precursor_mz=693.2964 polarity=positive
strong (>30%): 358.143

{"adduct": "[2M+Na]+", "neutral_mass": "335.1533", "formula": "C18H22FNO4", "precursor_ion": "C36H44F2N2NaO8+", "fragments": "358.143 C18H22FNNaO4+", "instrument": "Bruker timsTOF Pro 2", "collision_energy": "60 eV", "ccs": "248.2"}
